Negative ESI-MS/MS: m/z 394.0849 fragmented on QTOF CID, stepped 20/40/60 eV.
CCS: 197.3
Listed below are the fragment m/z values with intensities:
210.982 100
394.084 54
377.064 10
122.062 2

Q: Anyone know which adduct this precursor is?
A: [M-H]-
Q: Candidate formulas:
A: C17H19Cl2N5O2 (+1.5 ppm), C12H19ClFN7O3S (-5.3 ppm), C16H24ClFNO3PS (+8.8 ppm); 177 CHNOPSFCl formulas within 10 ppm
Q: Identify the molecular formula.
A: C17H19Cl2N5O2
Q: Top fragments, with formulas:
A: 210.982 C9H5Cl2N2-
Q: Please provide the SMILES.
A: NC(=O)CN1CCCC(NC(=O)c2ccn(-c3ccc(Cl)c(Cl)c3)n2)C1
